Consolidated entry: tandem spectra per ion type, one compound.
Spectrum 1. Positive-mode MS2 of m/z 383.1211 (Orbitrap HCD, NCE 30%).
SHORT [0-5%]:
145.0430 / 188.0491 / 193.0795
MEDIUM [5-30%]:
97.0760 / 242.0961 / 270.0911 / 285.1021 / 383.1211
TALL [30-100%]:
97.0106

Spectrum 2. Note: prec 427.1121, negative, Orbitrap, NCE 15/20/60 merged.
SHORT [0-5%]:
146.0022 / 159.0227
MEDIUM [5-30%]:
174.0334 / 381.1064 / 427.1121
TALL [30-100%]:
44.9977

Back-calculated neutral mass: 382.1138 from 383.1211 as [M+H]+, 382.1139 from 427.1121 as [M+HCOO]-.
formula: C16H22N4O3S2
fragments: from the [M+HCOO]- precursor, 381.1064 C16H21N4O3S2-
name: 1-[(1-ETHYL-1H-IMIDAZOL-4-YL)SULFONYL]-N-[(THIOPHEN-2-YL)METHYL]PIPERIDINE-4-CARBOXAMIDE
smiles: CCn1cnc(S(=O)(=O)N2CCC(C(=O)NCc3cccs3)CC2)c1
